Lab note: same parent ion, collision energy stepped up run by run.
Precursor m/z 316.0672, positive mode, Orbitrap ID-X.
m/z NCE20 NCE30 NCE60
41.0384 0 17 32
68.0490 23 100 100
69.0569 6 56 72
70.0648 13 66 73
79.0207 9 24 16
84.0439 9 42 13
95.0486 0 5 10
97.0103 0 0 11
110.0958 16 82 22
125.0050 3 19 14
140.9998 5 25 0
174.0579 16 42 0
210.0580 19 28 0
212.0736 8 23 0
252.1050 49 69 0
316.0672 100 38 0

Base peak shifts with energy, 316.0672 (C13H18NO4S2+) first, then 68.0490 (C4H6N+) at the top of the ramp.
1. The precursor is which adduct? [M+H]+
2. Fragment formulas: 212.0736 C10H14NO2S+; 210.0580 C10H12NO2S+; 174.0579 C7H12NO2S+; 140.9998 C6H5O2S+; 125.0050 C6H5OS+; 79.0207 C2H7OS+; 68.0490 C4H6N+; 41.0384 C3H5+
3. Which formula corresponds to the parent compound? C13H17NO4S2
4. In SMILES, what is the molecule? O=S(=O)(c1ccccc1)C1CCN(S(=O)(=O)C2CC2)C1
